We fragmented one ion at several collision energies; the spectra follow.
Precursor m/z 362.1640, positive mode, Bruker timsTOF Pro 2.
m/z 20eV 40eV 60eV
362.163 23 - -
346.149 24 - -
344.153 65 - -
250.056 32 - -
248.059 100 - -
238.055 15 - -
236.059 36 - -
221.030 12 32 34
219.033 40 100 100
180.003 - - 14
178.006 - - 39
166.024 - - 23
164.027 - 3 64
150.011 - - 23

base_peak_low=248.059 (C12H11ClN3O+); base_peak_high=219.033 (C11H8ClN2O+)
Which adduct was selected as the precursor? [M+H]+
Which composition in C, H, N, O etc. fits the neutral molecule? C19H24ClN3O2
Output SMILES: C1CC(O)(CCC)CCN1C(=O)c1nc(-c2cccc(Cl)c2)[nH]c1C
Best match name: 1-[2-(3-chlorophenyl)-5-methyl-1H-imidazole-4-carbonyl]-4-propylpiperidin-4-ol
